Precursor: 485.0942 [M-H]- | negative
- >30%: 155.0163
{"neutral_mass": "486.1016", "formula": "C24H23ClN2O5S", "smiles": "Cc1ccc(S(=O)(=O)N(CC(=O)Nc2ccc3c(c2)OCCO3)Cc2ccc(Cl)cc2)cc1", "instrument": "Orbitrap ID-X", "collision_energy": "NCE 15%"}
